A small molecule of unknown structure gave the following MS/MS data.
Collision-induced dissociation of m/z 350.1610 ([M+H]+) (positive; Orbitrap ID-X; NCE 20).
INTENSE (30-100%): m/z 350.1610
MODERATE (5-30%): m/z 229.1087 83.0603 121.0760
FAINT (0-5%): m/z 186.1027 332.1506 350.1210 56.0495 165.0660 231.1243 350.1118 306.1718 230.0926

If [M+H]+ is correct, the neutral compound is 350.1610 - 1.0073 = 349.1537 Da.
26 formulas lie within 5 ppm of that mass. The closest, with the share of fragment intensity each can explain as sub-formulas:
C19H19N5O2 -0.4 ppm, 100%
C10H21FN9O2P -0.8 ppm, 100%
C11H23N7O4S +1.4 ppm, 92%
C16H20FN5O3 -3.7 ppm, 100%
Tie-break: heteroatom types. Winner C19H19N5O2 (-0.4 ppm, RDBE 13); runner-up C16H20FN5O3 needs more element kinds.
Given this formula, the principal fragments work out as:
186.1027 C11H12N3+, loss of C8H8N2O2
121.0760 C7H9N2+, loss of C12H11N3O2
83.0603 C4H7N2+, loss of C15H13N3O2
Possible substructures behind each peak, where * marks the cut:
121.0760 *c1cc2c(nn1)CCC2
Correct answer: Cc1c(NC(=O)c2cc3c(nn2)CCC3)c(=O)n(-c2ccccc2)n1C with formula C19H19N5O2
